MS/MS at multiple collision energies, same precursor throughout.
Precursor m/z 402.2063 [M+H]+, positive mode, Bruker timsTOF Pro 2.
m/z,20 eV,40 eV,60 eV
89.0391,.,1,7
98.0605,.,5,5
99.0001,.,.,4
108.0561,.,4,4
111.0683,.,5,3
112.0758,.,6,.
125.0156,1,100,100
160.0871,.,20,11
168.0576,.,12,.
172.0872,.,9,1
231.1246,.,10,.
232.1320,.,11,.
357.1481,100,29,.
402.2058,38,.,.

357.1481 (C19H22ClN4O+) dominates at low energy and 125.0156 (C7H6Cl+) at high energy.
Question: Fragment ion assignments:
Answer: 357.1481 C19H22ClN4O+, 168.0576 C9H11ClN+, 160.0871 C9H10N3+, 125.0156 C7H6Cl+
Question: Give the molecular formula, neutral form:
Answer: C21H28ClN5O
Question: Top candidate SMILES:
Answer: CN(C)CCN(Cc1cccc(Cl)c1)C(=O)C1CCN(c2cnccn2)CC1
